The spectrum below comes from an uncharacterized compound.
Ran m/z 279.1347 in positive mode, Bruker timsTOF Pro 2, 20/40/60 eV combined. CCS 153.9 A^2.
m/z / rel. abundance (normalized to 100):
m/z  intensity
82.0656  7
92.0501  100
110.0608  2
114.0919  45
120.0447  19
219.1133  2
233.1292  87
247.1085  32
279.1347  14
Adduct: [M+H]+
Neutral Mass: 278.1267
Precursor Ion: C14H19N2O4+
Fragments: 233.1292 C13H17N2O2+; 114.0919 C6H12NO+; 92.0501 C6H6N+
Neutral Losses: CH2O2 (formic acid (or H2O + CO)) to 233.1292
Formula: C14H18N2O4
Rdbe: 7
Groups: carboxylic acid; amide; methoxy; pyridine; pyrrolidine
Smiles: COCC1(C(=O)O)CCCN1C(=O)c1ncccc1C
Name: 2-(methoxymethyl)-1-(3-methylpyridine-2-carbonyl)pyrrolidine-2-carboxylic acid
